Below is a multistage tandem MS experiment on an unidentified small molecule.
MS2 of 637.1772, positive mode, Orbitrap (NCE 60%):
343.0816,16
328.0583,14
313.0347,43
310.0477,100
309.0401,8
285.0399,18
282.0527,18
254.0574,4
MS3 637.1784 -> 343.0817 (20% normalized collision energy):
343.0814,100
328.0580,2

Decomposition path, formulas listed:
C29H33O16+ -(C11H18O9)-> C18H15O7+
1. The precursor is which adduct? [M+H]+
2. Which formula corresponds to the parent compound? C29H32O16
3. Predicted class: Isoflavonoid O-glycosides
4. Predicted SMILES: OC1C(Oc2cc3occ(-c4ccc5c(c4)OCO5)c(=O)c3c(OC)c2OC)OC(COC2OCC(O)(CO)C2O)C(O)C1O
